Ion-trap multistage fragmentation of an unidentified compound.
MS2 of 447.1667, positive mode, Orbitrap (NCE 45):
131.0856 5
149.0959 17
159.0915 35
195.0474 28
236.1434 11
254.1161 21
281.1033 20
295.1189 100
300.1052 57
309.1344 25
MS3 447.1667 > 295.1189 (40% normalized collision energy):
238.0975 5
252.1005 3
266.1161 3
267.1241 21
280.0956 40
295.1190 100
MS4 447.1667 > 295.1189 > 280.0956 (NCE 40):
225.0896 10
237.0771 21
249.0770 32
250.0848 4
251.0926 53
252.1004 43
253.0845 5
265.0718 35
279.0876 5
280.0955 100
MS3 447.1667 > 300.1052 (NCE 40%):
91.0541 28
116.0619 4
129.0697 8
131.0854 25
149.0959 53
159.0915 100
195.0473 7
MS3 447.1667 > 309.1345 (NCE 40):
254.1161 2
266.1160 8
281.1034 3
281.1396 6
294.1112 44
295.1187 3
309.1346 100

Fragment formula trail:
C24H23N4O5+ -(C8H8O3)-> C16H15N4O2+ -(CH3)-> C15H12N4O2+
C24H23N4O5+ -(C7H6O3)-> C17H17N4O2+
- What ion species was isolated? [M+H]+
- Neutral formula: C24H22N4O5
- What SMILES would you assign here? COc1ccc2nc(-c3ccc(C)c(NC(=O)C(C)Oc4ccc5c(c4)OCO5)c3)cn2n1
